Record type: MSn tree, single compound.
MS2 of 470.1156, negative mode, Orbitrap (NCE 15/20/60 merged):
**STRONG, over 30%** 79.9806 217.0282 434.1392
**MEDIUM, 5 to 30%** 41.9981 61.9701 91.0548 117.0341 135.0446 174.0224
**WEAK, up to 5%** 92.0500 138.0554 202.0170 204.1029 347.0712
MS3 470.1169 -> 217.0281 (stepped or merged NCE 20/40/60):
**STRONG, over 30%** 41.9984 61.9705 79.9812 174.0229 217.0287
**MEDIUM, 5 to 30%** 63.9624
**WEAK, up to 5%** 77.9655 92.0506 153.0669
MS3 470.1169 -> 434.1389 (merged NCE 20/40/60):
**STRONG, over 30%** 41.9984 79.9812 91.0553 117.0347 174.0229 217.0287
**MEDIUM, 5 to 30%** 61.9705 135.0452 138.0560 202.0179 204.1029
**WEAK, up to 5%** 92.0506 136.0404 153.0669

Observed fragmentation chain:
C20H25ClN3O6S- -(ClH)-> C20H24N3O6S-
ADDUCT	[M+Cl]-
FORMULA	C20H25N3O6S
SMILES	Cc1oc(C)c(S(N)(=O)=O)c1C(=O)NCC(C(=O)N1CCOCC1)c1ccccc1
